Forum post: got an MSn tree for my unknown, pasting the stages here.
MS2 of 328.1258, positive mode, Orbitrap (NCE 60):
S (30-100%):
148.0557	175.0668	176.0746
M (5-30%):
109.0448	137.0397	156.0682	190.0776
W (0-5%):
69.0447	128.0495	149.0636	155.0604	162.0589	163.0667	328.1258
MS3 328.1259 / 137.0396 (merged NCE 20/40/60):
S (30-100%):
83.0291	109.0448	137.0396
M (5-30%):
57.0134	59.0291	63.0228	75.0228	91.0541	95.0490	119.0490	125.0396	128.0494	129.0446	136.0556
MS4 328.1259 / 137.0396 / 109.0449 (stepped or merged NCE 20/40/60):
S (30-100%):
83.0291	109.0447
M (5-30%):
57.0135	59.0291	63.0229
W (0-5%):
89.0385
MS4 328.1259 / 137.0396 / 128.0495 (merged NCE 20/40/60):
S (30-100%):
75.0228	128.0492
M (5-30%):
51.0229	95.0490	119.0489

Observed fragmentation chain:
C18H16F2N3O+, minus C10H10FN3 gives C8H6FO+, minus CO gives C7H6F+
Adduct: [M+H]+
Formula: C18H15F2N3O
Smiles: c1c(CNC(=O)c2cc(F)ccc2C)ccc(-n2ccnc2)c1F
